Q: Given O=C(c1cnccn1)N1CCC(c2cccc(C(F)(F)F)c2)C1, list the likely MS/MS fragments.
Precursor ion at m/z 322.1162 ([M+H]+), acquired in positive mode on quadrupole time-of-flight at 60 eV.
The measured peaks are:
79.030; 999 | 107.025; 64 <C5H3N2O+> | 109.046; 94 | 115.055; 91 | 128.063; 72 | 129.070; 92 <C10H9+> | 130.077; 49 | 133.046; 66 | 151.036; 38 | 159.042; 320 <C8H6F3+> | 159.061; 80 <C11H8F+> | 164.044; 222 | 177.052; 70 | 179.067; 30 | 194.077; 31 <C11H10F2N+> | 195.086; 33 <C11H11F2N+>
